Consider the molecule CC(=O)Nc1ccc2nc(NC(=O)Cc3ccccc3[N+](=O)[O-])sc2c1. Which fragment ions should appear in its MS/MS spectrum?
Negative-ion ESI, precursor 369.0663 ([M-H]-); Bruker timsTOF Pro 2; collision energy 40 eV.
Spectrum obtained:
30-100%: 136.041 [C7H6NO2-], 179.028 [C8H7N2OS-], 206.040 [C9H8N3OS-]
5-30%: 90.036 [C6H4N-], 164.004, 204.023 [C9H6N3OS-], 232.020 [C10H6N3O2S-]
0-5%: 162.016
Ion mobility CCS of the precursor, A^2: 192.1
